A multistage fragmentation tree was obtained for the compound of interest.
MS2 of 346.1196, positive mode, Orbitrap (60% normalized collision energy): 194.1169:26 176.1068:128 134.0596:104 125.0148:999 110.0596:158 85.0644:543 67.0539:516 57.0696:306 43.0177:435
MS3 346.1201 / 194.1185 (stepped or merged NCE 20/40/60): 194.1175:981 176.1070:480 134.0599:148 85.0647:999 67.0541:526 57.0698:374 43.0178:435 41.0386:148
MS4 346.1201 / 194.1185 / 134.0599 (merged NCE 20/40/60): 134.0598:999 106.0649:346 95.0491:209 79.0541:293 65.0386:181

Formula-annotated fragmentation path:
C19H21ClNO3+, minus C8H5ClO gives C11H16NO2+, minus C3H8O gives C8H8NO+
How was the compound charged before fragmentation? [M+H]+. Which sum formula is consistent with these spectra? C19H20ClNO3. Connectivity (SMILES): O=C(Cc1ccc(Cl)cc1)Nc1ccccc1OCC1CCCO1.
